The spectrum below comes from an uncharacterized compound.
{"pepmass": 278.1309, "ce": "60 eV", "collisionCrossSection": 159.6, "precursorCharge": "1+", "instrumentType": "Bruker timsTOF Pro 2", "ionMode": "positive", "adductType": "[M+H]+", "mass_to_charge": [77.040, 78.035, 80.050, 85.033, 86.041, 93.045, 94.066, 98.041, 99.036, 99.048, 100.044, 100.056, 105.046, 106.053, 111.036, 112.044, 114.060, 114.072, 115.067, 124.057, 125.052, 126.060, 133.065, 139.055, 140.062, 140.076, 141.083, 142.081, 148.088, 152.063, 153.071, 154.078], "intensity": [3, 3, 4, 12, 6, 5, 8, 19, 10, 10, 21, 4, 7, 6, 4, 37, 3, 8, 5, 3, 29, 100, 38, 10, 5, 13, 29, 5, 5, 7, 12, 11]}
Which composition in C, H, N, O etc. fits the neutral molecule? C14H16FN3O2. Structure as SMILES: CCc1ncnc(N2CCOC(c3ccco3)C2)c1F. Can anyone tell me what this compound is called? 4-(6-ethyl-5-fluoropyrimidin-4-yl)-2-(furan-2-yl)morpholine.
